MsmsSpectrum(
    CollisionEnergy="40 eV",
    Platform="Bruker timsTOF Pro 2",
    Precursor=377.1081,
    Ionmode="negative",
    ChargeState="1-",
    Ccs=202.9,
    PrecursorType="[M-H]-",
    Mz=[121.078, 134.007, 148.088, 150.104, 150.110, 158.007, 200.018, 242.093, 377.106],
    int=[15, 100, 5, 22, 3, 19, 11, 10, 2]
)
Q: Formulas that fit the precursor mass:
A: C20H18N4O2S (+0.9 ppm), C12H22N6O4S2 (+2.6 ppm), C18H23N2O3PS (-3.5 ppm), C20H15FN4O3 (+6.8 ppm); 140 CHNOPSFCl formulas within 10 ppm
Q: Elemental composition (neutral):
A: C20H18N4O2S
Q: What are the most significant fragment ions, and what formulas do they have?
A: 150.104 C8H12N3-; 134.007 C7H4NS-; 121.078 C7H9N2-
Q: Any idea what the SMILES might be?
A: O=C(c1ccc(-c2nc3ccccc3s2)o1)N1CCC(c2c[nH]cn2)CC1
